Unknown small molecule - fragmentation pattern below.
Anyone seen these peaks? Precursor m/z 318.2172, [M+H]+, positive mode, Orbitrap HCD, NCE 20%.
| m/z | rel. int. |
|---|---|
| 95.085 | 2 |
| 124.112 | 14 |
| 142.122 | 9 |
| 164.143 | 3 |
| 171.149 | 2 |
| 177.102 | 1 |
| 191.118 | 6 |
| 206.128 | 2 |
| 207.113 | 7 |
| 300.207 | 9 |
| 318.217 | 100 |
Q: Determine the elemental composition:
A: C18H27N3O2
Q: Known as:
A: 6-cyclopropyl-2-({1-[(1-hydroxycyclohexyl)methyl]azetidin-3-yl}methyl)-2,3-dihydropyridazin-3-one
Q: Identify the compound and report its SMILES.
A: O=c1ccc(C2CC2)nn1CC1CN(CC2(O)CCCCC2)C1
